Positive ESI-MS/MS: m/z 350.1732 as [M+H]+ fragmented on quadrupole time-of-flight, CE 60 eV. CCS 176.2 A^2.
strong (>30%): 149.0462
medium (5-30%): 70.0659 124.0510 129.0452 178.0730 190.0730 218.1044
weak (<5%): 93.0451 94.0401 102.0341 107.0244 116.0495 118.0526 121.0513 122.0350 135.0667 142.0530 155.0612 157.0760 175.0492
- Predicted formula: C18H19N7O
- Structure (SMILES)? CN(c1cccc(C#N)c1)C1CCN(c2nc3c(cnn3C)c(=O)[nH]2)C1
